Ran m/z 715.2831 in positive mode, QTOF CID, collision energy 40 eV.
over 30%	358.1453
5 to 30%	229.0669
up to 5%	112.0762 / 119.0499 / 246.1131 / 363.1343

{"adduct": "[2M+H]+", "neutral_mass": "357.1376", "formula": "C20H20FNO4", "name": "1-{3-[(3-fluorophenoxy)methyl]benzoyl}piperidine-4-carboxylic acid", "smiles": "C1(C(=O)O)CCN(C(=O)c2cccc(COc3cccc(F)c3)c2)CC1"}
